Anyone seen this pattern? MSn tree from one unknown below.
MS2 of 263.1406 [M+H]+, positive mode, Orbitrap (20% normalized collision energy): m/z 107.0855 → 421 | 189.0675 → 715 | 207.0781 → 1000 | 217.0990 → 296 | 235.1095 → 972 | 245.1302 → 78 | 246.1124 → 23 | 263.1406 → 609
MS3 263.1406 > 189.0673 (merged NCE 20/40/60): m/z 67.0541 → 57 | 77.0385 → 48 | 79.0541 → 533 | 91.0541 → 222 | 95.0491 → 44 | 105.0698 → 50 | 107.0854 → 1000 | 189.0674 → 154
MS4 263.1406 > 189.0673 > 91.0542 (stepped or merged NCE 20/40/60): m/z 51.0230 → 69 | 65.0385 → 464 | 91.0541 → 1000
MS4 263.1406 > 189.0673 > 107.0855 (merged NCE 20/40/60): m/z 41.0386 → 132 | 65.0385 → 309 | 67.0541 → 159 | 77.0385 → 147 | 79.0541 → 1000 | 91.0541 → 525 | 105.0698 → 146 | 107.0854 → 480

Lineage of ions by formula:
C12H24O4P+ -(C4H10O)-> C8H14O3P+ -(CH7O3P)-> C7H7+
C12H24O4P+ -(C4H10O)-> C8H14O3P+ -(H3O3P)-> C8H11+
FORMULA	C12H23O4P
SMILES	CCOP(=O)(CC(=O)C1CCCCC1)OCC
